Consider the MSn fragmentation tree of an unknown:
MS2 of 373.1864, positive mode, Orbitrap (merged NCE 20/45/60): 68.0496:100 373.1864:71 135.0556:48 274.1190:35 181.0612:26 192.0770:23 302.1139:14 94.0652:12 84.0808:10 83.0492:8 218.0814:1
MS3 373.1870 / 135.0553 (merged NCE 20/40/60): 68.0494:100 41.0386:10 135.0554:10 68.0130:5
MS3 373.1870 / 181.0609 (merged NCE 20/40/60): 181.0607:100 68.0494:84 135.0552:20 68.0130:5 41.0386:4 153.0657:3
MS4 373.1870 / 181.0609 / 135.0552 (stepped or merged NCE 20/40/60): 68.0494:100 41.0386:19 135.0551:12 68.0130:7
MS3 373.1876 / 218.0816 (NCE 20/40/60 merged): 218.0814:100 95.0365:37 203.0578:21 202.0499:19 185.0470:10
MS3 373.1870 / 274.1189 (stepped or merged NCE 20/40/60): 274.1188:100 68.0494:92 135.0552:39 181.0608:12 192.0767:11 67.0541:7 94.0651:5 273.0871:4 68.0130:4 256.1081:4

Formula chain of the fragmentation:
C19H25N4O4+, minus C12H18N2O3 gives C7H7N2O+
C19H25N4O4+, minus C11H16N2O gives C8H9N2O3+, minus CH2O2 gives C7H7N2O+
C19H25N4O4+, minus C7H13N3O gives C12H12NO3+
C19H25N4O4+, minus C5H9NO gives C14H16N3O3+
{"adduct": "[M+H]+", "formula": "C19H24N4O4", "smiles": "O=C(c1cc(=O)[nH]c(C2CC2)n1)N1CC2COCC2(C(=O)N2CCCC2)C1"}
